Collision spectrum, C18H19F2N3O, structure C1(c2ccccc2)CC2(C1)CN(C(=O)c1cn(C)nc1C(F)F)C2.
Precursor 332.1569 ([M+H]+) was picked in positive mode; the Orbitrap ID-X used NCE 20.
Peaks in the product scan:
**small peaks (<5%)** 125.0704 136.0501 [C6H6N3O+] 141.0455 [C6H6FN2O+] 150.0657 [C7H8N3O+] 155.0849 [C12H11+] 156.0562 [C6H7FN3O+] 157.1007 [C12H13+] 159.0360 [C6H5F2N2O+] 292.1445 [C18H18N3O+]
**mid-size peaks (5-30%)** 91.0537 [C7H7+] 129.0694 [C10H9+] 168.0564 [C7H7FN3O+] 208.0790
**big peaks (>30%)** 312.1508 [C18H19FN3O+] 332.1570 [C18H20F2N3O+]
